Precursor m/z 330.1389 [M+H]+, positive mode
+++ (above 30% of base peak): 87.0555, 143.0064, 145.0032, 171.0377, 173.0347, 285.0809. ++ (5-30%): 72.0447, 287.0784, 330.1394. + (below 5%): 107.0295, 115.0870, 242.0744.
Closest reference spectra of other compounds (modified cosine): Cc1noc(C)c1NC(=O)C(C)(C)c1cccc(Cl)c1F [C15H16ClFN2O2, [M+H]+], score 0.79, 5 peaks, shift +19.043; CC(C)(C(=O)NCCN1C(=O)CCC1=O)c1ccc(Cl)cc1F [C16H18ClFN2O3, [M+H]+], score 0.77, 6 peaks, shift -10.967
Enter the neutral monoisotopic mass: 329.1306
Candidate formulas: C12H24FNO6S (+2.4 ppm), C15H21ClFN3O2 (+3.0 ppm), C10H22Cl2FN7 (+5.6 ppm), C12H19N5O6 (-5.8 ppm), C8H15F4N9O (-5.9 ppm); 46 CHNOPSFCl formulas within 10 ppm
Top-ranked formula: C15H21ClFN3O2
Ion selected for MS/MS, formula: C15H22ClFN3O2+
Structure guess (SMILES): CN(C)C(=O)NCCNC(=O)C(C)(C)c1ccc(Cl)cc1F
Instrument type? Bruker timsTOF Pro 2
Energy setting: 20/40/60 eV combined
Collision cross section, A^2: 179.6
